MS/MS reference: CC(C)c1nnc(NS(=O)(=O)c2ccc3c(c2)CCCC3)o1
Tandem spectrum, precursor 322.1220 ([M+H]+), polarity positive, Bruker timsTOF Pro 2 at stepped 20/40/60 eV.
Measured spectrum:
#ProductMz	Int.
91.0544	1.00
103.0545	0.05
115.0547	0.14
116.0625	0.28
128.0626	0.05
129.0703	0.17
131.0862	0.96
159.0923	0.10
195.0483	0.34
322.1230	0.73
Ion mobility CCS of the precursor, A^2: 178.7
